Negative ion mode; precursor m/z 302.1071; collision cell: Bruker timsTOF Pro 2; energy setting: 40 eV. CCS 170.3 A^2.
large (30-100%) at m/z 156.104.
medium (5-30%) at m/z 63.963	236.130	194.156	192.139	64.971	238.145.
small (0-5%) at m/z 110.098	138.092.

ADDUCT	[M-H]-
FORMULA	C13H21NO5S
GROUPS	carboxylic acid; amide; piperidine
SMILES	O=C(O)CCC1CCCCN1C(=O)C1CCS(=O)(=O)C1
